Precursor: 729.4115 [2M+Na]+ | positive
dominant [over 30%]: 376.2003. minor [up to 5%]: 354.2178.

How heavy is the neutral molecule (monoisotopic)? 353.2103. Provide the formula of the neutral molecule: C21H27N3O2. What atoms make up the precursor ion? C42H54N6NaO4+. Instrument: Bruker timsTOF Pro 2. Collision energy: 40 eV. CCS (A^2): 252.3.
